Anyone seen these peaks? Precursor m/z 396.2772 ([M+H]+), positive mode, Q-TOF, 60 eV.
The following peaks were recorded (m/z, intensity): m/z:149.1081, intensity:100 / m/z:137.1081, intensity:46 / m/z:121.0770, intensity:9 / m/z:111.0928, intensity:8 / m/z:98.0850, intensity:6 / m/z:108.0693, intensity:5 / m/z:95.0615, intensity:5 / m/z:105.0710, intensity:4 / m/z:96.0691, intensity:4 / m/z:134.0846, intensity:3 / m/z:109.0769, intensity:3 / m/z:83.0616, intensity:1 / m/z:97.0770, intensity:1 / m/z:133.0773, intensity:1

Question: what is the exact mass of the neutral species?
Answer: 395.2685
Question: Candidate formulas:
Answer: C15H35ClFN9 (+2.8 ppm), C23H33N5O (+3.6 ppm), C18H42N3O2PS (-9.1 ppm); 26 CHNOPSFCl formulas within 10 ppm
Question: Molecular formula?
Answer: C23H33N5O
Question: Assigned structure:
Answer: c1(CN2CCN(CC(=O)NC(C)c3ccccc3)CC2)c(C)nc2n1CCCC2
Question: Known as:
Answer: 2-[4-({2-methyl-5H,6H,7H,8H-imidazo[1,2-a]pyridin-3-yl}methyl)piperazin-1-yl]-N-(1-phenylethyl)acetamide
